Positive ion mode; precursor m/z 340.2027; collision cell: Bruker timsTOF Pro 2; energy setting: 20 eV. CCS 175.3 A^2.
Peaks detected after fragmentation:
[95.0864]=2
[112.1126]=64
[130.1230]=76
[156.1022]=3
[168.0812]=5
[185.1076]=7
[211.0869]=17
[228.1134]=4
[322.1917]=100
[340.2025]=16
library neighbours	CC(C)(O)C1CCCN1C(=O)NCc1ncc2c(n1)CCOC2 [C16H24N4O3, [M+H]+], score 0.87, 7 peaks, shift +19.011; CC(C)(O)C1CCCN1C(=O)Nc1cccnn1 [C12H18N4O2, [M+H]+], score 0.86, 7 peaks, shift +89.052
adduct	[M+H]+
candidate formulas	C20H25N3O2 (+2.2 ppm), C16H31ClFNO3 (-6.6 ppm), C17H29N3O2S (-7.7 ppm), C13H30N3O5P (+9.2 ppm); 29 CHNOPSFCl formulas within 10 ppm
formula	C20H25N3O2
precursor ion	C20H26N3O2+
neutral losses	H2O (water) to 322.1917
smiles	CC(C)(O)C1CCCN1C(=O)NCc1cccc(-c2ccccn2)c1
